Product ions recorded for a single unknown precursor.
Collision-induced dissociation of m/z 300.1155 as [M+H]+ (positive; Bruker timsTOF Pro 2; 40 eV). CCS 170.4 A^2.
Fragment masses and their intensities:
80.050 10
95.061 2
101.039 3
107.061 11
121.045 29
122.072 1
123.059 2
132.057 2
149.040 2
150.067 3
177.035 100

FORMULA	C16H14FN3O2
NAME	6-(7-fluoro-4-methyl-1-benzofuran-2-carbonyl)-1H,4H,5H,6H,7H-pyrazolo[3,4-c]pyridine
SMILES	Cc1ccc(F)c2oc(C(=O)N3CCc4cn[nH]c4C3)cc12
